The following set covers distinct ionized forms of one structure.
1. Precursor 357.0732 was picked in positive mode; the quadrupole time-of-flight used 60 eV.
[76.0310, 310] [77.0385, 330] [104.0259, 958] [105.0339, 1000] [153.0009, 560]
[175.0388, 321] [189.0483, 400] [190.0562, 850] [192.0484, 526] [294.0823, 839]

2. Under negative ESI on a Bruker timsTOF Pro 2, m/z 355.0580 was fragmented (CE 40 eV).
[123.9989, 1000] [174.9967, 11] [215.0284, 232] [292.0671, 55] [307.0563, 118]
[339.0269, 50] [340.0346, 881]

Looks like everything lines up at 356.0659 from 357.0732 as [M+H]+; 356.0653 from 355.0580 as [M-H]- neutral.
formula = C18H16N2O2S2
fragments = from the [M+H]+ precursor, 294.0823 C17H14N2OS+, 190.0562 C10H10N2S+, 153.0009 C7H5O2S+, 105.0339 C7H5O+, 104.0259 C7H4O+
smiles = CS(=O)c1ccc(C(=O)Nc2ccc3nc(C4CC4)sc3c2)cc1
